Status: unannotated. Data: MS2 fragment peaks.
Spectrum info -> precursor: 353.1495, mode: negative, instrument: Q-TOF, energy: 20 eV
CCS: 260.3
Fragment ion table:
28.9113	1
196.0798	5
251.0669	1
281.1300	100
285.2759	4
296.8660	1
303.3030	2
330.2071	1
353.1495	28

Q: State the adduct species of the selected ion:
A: [M-H]-
Q: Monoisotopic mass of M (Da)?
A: 354.1580
Q: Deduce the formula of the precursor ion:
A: C20H21N2O4-
Q: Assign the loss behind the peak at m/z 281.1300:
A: C3H4O2
Q: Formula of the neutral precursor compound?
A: C20H22N2O4
Q: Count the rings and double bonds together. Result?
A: 11
Q: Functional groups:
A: carboxylic acid, amide, benzene ring, pyridine
Q: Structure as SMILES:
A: CC(C)N(CCC(=O)O)C(=O)c1cncc(-c2ccc3c(c2)CCO3)c1
